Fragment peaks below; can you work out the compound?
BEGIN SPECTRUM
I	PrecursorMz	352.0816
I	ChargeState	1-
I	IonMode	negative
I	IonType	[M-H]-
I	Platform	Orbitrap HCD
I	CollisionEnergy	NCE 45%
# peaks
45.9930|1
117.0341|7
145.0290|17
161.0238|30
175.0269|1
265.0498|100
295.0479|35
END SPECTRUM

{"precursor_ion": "C19H14NO6-", "formula": "C19H15NO6", "class": "Hydroxycoumarins", "groups": "ketone, nitro, benzene ring", "smiles": "CC(=O)CC(c1ccc([N+](=O)[O-])cc1)c1c(O)c2ccccc2oc1=O", "name": "Acenocoumarol"}
